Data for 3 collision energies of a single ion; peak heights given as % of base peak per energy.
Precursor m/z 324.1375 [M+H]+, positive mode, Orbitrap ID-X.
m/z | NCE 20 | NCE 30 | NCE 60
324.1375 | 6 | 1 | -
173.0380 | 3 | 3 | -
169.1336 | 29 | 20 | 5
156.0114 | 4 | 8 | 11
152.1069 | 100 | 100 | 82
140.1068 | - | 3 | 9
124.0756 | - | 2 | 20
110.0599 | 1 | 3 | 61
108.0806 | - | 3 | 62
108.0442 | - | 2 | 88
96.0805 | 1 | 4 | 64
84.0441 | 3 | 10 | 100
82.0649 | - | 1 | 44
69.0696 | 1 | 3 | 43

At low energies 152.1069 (C9H14NO+) dominates the spectrum; 84.0441 (C4H6NO+) does so at high energies.
FORMULA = C15H21N3O3S
SMILES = O=C(NS(=O)(=O)Cc1ccccn1)C1CC1C1CCNCC1
